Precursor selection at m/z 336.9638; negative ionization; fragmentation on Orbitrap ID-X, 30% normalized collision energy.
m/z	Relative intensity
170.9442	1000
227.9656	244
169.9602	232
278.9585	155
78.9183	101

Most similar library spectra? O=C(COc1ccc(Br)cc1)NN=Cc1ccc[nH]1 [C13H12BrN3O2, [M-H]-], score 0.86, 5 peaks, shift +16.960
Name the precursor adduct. [M-H]-
So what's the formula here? C13H11BrN2O2S
Which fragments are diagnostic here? 78.9183 = bromide
Connectivity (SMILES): O=C(COc1cccc(Br)c1)NN=Cc1cccs1
